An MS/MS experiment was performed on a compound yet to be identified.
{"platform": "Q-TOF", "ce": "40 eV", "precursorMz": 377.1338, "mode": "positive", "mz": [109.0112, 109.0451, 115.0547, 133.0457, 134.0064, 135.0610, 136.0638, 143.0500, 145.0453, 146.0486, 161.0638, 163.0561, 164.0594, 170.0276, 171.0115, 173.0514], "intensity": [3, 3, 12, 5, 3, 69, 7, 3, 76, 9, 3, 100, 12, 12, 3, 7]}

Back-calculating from [M+H]+, 377.1338 - 1.0073 yields a neutral mass of 376.1265 Da.
Accurate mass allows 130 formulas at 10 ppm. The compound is C19H21FN2O3S (+2.2 ppm, 10 rings plus double bonds).
Interpreting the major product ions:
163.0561 C10H8FO+, loss of C9H14N2O2S
145.0453 C10H6F+, loss of C9H16N2O3S
135.0610 C9H8F+, loss of C10H14N2O3S
133.0457 C9H6F+, loss of C10H16N2O3S
115.0547 C9H7+, loss of C10H15FN2O3S
109.0451 C7H6F+, loss of C12H16N2O3S; fluorobenzyl
Matched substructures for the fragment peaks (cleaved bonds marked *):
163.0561 *C(=O)C1CC1c1ccc(F)cc1
135.0610 *C1CC1c1ccc(F)cc1
133.0457 *C1CC1c1ccc(F)cc1
115.0547 *c1ccc(C2CC2*)cc1
Spectrum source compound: CN(C)S(=O)(=O)c1ccccc1CNC(=O)C1CC1c1ccc(F)cc1, C19H21FN2O3S.
